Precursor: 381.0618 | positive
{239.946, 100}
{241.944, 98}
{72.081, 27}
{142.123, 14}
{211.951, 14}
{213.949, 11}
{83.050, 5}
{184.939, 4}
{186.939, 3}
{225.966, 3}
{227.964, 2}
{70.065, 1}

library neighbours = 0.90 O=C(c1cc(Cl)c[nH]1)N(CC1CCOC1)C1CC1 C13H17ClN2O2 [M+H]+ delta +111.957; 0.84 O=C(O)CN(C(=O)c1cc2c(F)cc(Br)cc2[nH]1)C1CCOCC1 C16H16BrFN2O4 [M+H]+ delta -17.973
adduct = [M+H]+
formula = C17H18BrFN2O2
rdbe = 9
smiles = O=C(c1cc2c(F)cc(Br)cc2[nH]1)N(CC1CCOC1)C1CC1
name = 6-bromo-N-cyclopropyl-4-fluoro-N-[(oxolan-3-yl)methyl]-1H-indole-2-carboxamide
instrument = Bruker timsTOF Pro 2
collision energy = 40 eV
ccs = 179.5
